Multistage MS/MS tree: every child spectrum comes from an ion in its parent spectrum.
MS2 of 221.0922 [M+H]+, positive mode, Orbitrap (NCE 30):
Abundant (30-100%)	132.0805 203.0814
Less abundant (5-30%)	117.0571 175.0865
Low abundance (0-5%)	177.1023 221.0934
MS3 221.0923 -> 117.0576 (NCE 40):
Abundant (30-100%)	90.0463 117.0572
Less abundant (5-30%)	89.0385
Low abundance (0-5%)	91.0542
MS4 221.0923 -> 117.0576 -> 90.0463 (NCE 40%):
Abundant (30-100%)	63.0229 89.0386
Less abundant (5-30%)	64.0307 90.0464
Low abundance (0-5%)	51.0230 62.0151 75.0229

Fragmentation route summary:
C11H13N2O3+ -(C3H6NO3)-> C8H7N+ -(CHN)-> C7H6+
formula: C11H12N2O3
smiles: c1cc(C(=O)O)c(C)c(N2CCNC2=O)c1
